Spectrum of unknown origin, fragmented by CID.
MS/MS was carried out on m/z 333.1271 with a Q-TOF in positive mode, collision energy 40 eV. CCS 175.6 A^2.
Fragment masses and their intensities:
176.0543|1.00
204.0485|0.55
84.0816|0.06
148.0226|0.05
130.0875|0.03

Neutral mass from [M+H]+: 333.1271 - 1.0073 = 332.1198 Da.
Candidate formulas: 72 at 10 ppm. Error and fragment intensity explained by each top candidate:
C8H22FN6O3PS +0.8 ppm, 97%
C11H19F3N2O6 +0.9 ppm, 67%
C17H20N2O3S +1.1 ppm, 100%
C11H21N6O2PS +4.2 ppm, 100%
C13H19F2N4O2P -4.7 ppm, 100%
Equal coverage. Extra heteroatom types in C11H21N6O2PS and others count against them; C17H20N2O3S stands (+1.1 ppm, RDBE 9).
How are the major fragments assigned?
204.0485 C11H10NOS+, loss of C6H11NO2
176.0543 C10H10NS+, loss of C7H11NO3
148.0226 C8H6NS+, loss of C9H15NO3
84.0816 C5H10N+, loss of C12H11NO3S; tetrahydropyridinium (piperidine type)
Which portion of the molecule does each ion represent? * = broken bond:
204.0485 *C(=O)CCCc1nc2ccccc2s1
176.0543 *CCCc1nc2ccccc2s1
148.0226 *Cc1nc2ccccc2s1
84.0816 *C1CCCCN1*
Annotation: O=C(O)C1CCCCN1C(=O)CCCc1nc2ccccc2s1, C17H20N2O3S
Isomeric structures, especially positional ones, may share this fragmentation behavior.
